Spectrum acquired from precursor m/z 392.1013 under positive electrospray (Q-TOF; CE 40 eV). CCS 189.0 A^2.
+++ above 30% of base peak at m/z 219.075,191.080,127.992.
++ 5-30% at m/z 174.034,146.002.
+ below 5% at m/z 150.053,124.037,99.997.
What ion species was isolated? [M+H]+
Which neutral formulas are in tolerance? C11H18ClN9O3S (-0.4 ppm), C14H16F3N5O3S (+3.7 ppm), C13H18FN5O6S (-5.5 ppm); 159 CHNOPSFCl formulas within 10 ppm
Which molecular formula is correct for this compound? C14H16F3N5O3S
Peak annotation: 219.075 C9H10F3N2O+, 191.080 C8H10F3N2+, 146.002 C3H4N3O2S+, 127.992 C3H2N3OS+
What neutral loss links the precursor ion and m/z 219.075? C5H7N3O2S
Resolved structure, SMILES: CCOC(=O)c1nnc(NC(=O)Cc2c(C)nn(CC(F)(F)F)c2C)s1
